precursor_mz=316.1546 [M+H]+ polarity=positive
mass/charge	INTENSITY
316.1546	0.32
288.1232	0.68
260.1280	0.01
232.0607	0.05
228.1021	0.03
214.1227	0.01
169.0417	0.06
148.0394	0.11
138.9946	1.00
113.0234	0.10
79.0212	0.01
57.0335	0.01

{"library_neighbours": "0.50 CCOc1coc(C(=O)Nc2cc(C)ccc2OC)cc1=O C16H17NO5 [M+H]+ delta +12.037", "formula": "C18H21NO4", "instrument": "Orbitrap ID-X", "collision_energy": "NCE 30"}
